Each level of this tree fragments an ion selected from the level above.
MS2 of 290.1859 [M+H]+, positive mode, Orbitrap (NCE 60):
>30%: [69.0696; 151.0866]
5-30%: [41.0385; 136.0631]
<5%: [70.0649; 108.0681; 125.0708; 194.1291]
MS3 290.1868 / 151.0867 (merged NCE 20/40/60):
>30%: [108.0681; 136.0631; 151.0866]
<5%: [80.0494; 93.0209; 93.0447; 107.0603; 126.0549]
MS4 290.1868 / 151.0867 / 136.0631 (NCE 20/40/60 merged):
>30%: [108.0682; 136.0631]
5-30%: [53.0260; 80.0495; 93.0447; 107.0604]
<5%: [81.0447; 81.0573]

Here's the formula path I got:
C16H24N3O2+, minus C8H13NO gives C8H11N2O+, minus CH3 gives C7H8N2O+
FORMULA: C16H23N3O2
SMILES: COc1ccc(N2CCN(C(=O)C3CCCC3)CC2)nc1
